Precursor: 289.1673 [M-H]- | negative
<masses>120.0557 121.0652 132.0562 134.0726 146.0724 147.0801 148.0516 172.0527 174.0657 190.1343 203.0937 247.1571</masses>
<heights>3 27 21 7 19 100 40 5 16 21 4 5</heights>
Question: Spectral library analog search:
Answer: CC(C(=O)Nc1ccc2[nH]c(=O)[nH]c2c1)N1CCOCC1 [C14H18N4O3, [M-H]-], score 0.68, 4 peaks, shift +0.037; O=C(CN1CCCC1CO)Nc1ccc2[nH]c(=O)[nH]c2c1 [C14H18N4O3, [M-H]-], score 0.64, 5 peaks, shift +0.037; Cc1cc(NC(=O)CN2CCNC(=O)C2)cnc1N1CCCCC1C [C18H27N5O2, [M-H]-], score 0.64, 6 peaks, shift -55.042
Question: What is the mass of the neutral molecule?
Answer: 290.1743
Question: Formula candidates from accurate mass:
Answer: C15H22N4O2 (+1.0 ppm), C8H19FN10O (+6.4 ppm), C13H21F3N4 (+9.5 ppm); 11 CHNOPSFCl formulas within 10 ppm
Question: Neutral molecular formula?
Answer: C15H22N4O2
Question: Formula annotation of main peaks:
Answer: 190.1343 C11H16N3-, 148.0516 C7H6N3O-, 132.0562 C7H6N3-
Question: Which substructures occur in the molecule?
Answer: amide; pyridine; piperidine
Question: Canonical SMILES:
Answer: C(C)(=O)NCC(=O)Nc1cnc(N2CCCCC2)c(C)c1
Question: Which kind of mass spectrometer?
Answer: Bruker timsTOF Pro 2
Question: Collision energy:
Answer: 60 eV
Question: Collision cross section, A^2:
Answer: 180.8
